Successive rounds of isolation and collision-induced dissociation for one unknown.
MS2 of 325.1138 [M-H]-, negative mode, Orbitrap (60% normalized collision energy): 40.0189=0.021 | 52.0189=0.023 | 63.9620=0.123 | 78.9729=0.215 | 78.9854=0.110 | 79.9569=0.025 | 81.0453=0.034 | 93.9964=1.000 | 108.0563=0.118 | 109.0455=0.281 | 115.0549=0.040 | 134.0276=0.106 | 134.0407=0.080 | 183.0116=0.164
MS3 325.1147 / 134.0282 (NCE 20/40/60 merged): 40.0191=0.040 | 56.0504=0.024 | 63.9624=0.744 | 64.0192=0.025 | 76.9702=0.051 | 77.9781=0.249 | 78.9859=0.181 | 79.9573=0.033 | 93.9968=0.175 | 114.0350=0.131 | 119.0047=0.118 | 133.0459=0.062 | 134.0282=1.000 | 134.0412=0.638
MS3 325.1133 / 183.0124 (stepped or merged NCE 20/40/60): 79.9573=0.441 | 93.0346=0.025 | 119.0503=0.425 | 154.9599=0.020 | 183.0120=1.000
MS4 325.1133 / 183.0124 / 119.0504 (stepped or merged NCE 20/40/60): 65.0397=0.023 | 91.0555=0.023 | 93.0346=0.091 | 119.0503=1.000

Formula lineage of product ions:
C14H18FN4O2S-, minus C10H10FN3 gives C4H8NO2S-
{"formula": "C14H19FN4O2S", "smiles": "Cc1cc(F)ccc1Cn1cc(C(C)(C)NS(C)(=O)=O)nn1"}
